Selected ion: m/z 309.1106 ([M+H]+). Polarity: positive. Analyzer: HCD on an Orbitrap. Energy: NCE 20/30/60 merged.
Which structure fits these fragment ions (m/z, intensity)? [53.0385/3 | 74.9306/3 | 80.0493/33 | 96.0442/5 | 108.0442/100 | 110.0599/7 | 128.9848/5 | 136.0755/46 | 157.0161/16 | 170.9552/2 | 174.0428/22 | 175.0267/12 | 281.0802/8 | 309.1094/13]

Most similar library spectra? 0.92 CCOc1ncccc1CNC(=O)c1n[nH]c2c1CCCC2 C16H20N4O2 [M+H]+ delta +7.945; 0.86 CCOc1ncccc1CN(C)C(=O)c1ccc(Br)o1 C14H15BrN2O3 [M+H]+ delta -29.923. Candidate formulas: C12H18F6S (-0.1 ppm), C9H17ClF4N4O (+2.0 ppm), C14H17ClN4O2 (-2.2 ppm), C11H17FN2O7 (+4.4 ppm); 28 CHNOPSFCl formulas within 5 ppm. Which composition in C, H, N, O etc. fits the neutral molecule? C14H17ClN4O2. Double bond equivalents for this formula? 8. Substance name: 4-CHLORO-N-[(2-ETHOXYPYRIDIN-3-YL)METHYL]-1-ETHYL-1H-PYRAZOLE-3-CARBOXAMIDE. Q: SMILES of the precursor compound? CCOc1ncccc1CNC(=O)c1nn(CC)cc1Cl.
